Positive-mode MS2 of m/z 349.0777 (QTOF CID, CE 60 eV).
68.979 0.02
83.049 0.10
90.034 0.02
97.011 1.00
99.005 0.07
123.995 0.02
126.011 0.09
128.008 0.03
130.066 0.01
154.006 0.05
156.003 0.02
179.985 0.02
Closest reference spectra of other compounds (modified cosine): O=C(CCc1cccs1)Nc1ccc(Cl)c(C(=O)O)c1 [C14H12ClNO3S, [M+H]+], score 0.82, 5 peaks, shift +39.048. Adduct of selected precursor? [M+H]+. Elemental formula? C17H17ClN2O2S. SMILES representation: CC1CC1C(=O)Nc1ccc(Cl)c(C(=O)NCc2cccs2)c1.
